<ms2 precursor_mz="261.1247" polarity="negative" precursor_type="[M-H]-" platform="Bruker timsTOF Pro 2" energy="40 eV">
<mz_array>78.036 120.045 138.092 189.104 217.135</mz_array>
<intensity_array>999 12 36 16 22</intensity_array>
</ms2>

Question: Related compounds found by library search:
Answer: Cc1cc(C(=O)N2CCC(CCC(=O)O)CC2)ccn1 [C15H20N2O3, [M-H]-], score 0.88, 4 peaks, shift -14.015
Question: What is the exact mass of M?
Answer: 262.1317
Question: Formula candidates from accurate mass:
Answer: C14H18N2O3 (+0.9 ppm), C9H19ClN6O (+4.2 ppm), C8H19N6O2P (+4.8 ppm), C13H23ClO3 (-6.1 ppm); 13 CHNOPSFCl formulas within 10 ppm
Question: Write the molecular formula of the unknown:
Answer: C14H18N2O3
Question: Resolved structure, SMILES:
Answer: C1CCC(CC(=O)O)CCN1C(=O)c1ccncc1
Question: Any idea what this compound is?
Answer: 2-[1-(pyridine-4-carbonyl)azepan-4-yl]acetic acid
